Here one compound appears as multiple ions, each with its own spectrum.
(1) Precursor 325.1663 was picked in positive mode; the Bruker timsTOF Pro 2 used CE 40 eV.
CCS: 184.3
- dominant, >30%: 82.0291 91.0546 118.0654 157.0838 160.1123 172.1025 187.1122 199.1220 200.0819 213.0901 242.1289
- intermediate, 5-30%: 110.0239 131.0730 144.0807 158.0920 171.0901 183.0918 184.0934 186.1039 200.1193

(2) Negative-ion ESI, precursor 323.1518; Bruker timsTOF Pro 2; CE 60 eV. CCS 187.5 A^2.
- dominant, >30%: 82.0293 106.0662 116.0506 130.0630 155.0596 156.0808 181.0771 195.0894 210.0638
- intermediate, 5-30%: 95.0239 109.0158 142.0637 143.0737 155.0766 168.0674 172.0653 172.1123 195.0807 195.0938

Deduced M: 324.1590 from 325.1663 as [M+H]+, 324.1591 from 323.1518 as [M-H]-.
Q: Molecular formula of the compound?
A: C18H20N4O2
Q: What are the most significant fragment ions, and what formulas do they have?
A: from the [M-H]- precursor, 181.0771 C12H9N2-, 168.0674 C11H8N2-, 156.0808 C11H10N-, 155.0596 C10H7N2-, 82.0293 C4H4NO-
Q: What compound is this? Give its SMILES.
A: CCCc1c(NC(=O)c2cc(C)no2)cnn1-c1cccc(C)c1
Q: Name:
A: 3-methyl-N-[1-(3-methylphenyl)-5-propyl-1H-pyrazol-4-yl]-1,2-oxazole-5-carboxamide
